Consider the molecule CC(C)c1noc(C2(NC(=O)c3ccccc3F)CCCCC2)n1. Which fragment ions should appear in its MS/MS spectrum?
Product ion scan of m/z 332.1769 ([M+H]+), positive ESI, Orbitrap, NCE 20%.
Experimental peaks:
81.070/0.028 = C6H9+
109.065/0.020 = C7H9O+
123.024/0.160 = C7H4FO+
140.051/0.287 = C7H7FNO+
193.133/1.000 = C11H17N2O+
220.113/0.607 = C13H15FNO+
332.177/0.455 = C18H23FN3O2+
